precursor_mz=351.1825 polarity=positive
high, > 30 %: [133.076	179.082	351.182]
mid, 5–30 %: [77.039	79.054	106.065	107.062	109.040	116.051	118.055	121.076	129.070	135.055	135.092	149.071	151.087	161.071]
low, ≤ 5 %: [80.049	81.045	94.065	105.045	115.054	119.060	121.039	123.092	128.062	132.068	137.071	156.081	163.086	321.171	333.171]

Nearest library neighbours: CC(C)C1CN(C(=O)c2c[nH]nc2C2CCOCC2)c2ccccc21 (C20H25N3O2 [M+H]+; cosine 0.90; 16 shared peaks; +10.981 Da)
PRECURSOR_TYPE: [M+H]+
Possible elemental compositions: C10H23FN10OS (-2.5 ppm), C20H22N4O2 (+2.7 ppm), C13H19FN10O (+7.1 ppm); 44 CHNOPSFCl formulas within 10 ppm
Molecular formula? C20H22N4O2
Precursor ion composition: C20H23N4O2+
Major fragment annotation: 179.082 C9H11N2O2+, 161.071 C9H9N2O+, 151.087 C8H11N2O+, 133.076 C8H9N2+, 106.065 C7H8N+
The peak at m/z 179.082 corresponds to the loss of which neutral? C11H12N2
Resolved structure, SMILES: C1COCCC1c1n[nH]cc1C(=O)N1CC(C#N)C(c2ccccc2)C1
MS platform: Bruker timsTOF Pro 2
Energy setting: 20/40/60 eV combined
CCS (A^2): 184.2
